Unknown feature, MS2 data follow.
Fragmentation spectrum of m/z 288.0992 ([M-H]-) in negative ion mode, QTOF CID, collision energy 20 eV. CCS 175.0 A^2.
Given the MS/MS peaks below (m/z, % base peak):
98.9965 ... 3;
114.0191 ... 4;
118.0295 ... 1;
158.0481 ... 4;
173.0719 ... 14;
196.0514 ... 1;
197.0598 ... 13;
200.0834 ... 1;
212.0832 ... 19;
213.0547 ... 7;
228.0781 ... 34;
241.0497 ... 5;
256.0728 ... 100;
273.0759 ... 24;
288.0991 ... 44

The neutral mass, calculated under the [M-H]- assumption, is 288.0992 + 1.0073 = 289.1065 Da.
10 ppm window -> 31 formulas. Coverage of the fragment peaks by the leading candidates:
C14H15N3O4 +0.8 ppm, 98%
C10H19F3NO3P +3.5 ppm, 89%
C9H16ClN7O2 +3.7 ppm, 96%
C8H16N7O3P +4.3 ppm, 88%
Equal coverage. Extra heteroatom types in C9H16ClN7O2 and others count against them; C14H15N3O4 stands (+0.8 ppm, RDBE 9).
Key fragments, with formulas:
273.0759 C13H11N3O4-, loss of a methyl radical (CH3)
256.0728 C13H10N3O3-, loss of methanol (CH4O)
228.0781 C12H10N3O2-, loss of C2H4O2
212.0832 C12H10N3O-, loss of C2H4O3
173.0719 C10H9N2O-, loss of C4H5NO3
114.0191 C4H4NO3-, loss of C10H10N2O
98.9965 C3HNO3-, loss of C11H13N2O
Matched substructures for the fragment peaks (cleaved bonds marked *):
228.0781 *CNC(=O)c1cc(-c2ccc(OC)cc2)n[nH]1
173.0719 *c1cc(-c2ccc(OC)cc2)n[nH]1
114.0191 *C(=O)NCC(=O)OC
98.9965 *OC(=O)CNC(*)=O
Annotated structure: methyl 2-{[3-(4-methoxyphenyl)-1H-pyrazol-5-yl]formamido}acetate (C14H15N3O4), COC(=O)CNC(=O)c1cc(-c2ccc(OC)cc2)n[nH]1
